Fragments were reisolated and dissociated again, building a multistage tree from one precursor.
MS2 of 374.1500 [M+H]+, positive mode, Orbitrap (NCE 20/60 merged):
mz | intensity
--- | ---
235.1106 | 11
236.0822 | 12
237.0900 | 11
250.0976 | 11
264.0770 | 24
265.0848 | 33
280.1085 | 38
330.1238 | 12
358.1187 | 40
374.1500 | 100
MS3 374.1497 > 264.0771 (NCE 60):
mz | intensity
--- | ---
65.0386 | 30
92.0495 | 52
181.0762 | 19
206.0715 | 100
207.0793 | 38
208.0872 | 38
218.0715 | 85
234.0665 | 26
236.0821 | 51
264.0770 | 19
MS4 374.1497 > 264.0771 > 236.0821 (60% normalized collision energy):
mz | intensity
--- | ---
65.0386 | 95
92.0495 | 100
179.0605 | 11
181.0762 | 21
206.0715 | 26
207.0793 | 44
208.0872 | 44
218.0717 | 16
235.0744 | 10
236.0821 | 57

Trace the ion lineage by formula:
C22H20N3O3+ -(C7H10O)-> C15H10N3O2+ -(CO)-> C14H10N3O+
formula	C22H19N3O3
smiles	COc1cc2ncnc(Nc3ccc(Oc4ccccc4)cc3)c2cc1OC
